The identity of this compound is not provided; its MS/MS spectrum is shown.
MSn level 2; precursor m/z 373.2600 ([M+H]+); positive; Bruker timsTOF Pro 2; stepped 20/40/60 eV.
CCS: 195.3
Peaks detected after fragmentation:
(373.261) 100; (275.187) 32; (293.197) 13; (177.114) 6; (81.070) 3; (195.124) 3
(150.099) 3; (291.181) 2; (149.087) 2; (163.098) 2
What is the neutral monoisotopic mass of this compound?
372.2525
Formula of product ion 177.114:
C9H13N4+
Identify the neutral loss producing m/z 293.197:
C6H8
From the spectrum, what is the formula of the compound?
C21H32N4O2
Unsaturation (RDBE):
8
Substructure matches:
aniline nitrogen; morpholine; pyrimidine
Assigned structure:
Cc1c(N2CCOC3(CCCC3)C2)ncnc1N1CCOC2(CCCC2)C1
